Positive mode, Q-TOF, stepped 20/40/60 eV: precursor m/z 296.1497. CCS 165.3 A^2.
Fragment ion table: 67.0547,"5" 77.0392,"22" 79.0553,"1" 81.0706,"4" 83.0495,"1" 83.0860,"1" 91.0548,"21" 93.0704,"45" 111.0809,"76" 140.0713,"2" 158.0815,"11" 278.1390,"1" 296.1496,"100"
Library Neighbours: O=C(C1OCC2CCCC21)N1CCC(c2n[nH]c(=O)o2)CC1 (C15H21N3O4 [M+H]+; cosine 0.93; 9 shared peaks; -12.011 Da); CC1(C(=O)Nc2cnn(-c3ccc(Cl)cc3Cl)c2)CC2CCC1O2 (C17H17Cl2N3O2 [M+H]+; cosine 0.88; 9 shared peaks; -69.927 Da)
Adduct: [M+H]+
Formula: C15H21NO5
Groups: carboxylic acid, amide, pyrrolidine
Smiles: O=C(C1OCC2CCCC21)N1CC2COCC2(C(=O)O)C1
